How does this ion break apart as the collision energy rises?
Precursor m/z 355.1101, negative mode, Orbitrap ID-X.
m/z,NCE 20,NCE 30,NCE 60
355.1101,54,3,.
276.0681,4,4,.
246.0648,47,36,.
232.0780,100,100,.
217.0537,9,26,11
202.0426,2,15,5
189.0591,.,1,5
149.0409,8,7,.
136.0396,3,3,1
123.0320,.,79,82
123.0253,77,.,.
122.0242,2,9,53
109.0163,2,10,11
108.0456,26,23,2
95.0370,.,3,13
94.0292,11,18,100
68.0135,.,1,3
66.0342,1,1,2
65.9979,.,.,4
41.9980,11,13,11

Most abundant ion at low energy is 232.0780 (C13H11FNO2-); at high energy it is 94.0292 (C5H4NO-).
- Which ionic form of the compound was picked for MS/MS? [M-H]-
- Chemical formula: C19H17FN2O4
- 2D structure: Cn1cc(OCc2ccc(F)cc2)c(=O)cc1C(=O)NCc1ccco1
